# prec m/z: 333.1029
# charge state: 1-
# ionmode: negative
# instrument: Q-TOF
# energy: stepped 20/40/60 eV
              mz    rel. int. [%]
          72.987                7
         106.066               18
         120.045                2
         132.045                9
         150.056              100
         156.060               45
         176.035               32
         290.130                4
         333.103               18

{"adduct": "[M-H]-", "formula": "C15H18N4O3S", "smiles": "CC(C)(C)c1nnc(NC(=O)NCc2cccc(C(=O)O)c2)s1"}
